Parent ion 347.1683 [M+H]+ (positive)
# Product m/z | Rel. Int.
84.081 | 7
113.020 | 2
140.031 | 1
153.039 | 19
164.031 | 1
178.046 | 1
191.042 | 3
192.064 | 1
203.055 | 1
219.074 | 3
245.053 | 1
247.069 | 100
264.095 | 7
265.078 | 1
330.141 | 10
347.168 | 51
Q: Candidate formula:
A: C18H20F2N4O
Q: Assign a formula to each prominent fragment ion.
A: 330.141 C18H18F2N3O+; 264.095 C13H12F2N3O+; 247.069 C13H9F2N2O+; 84.081 C5H10N+
Q: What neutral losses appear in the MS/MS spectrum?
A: H3N (ammonia) to 330.141
Q: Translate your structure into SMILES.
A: c1(C(=O)N2CCC(N)CC2)nn(-c2ccc(F)c(F)c2)c2c1CCC2
Q: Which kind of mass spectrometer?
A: Bruker timsTOF Pro 2
Q: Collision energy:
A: 20/40/60 eV combined
Q: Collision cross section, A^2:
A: 182.3
